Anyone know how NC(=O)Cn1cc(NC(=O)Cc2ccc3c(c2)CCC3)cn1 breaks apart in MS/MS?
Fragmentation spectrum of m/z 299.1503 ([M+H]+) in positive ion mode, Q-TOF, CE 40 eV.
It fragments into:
# mass/charge  rel_int  label
91.0551  7  C7H7+
96.0567  11  C4H6N3+
98.0719  15  C4H8N3+
116.0625  3  C9H8+
128.0629  5  C10H8+
129.0705  46  C10H9+
131.0863  100  C10H11+
157.0658  3  C11H9O+
225.1032  6  C14H13N2O+
226.1094  4  C14H14N2O+
254.1297  17  C15H16N3O+
